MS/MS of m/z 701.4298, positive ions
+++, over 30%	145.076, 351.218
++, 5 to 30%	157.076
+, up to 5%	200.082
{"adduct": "[2M+H]+", "neutral_mass": "350.2107", "formula": "C21H26N4O", "smiles": "O=C(NCc1cnn(-c2ccccc2)c1)NC1CC2CC1C1CCCC21", "name": "3-[(1-phenyl-1H-pyrazol-4-yl)methyl]-1-{tricyclo[5.2.1.0,2,6]decan-8-yl}urea", "instrument": "Bruker timsTOF Pro 2", "collision_energy": "20/40/60 eV combined", "ccs": "267.0"}
